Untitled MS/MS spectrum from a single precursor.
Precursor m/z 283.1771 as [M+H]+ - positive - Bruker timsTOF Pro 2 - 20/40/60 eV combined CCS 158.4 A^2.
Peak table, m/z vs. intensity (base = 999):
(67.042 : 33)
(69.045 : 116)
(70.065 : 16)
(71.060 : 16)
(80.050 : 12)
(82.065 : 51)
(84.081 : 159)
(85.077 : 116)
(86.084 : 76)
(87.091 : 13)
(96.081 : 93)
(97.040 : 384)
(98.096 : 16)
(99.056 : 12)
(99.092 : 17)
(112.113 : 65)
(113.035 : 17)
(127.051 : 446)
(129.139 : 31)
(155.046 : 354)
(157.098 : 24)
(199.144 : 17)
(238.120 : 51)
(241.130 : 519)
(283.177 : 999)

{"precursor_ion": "C13H23N4O3+", "formula": "C13H22N4O3", "groups": "amide; tertiary amine; pyrrolidine", "name": "1-[3-(dimethylamino)-4-methylpyrrolidin-1-yl]-2-[(3-methyl-1,2,4-oxadiazol-5-yl)methoxy]ethan-1-one", "smiles": "Cc1noc(COCC(=O)N2CC(C)C(N(C)C)C2)n1"}
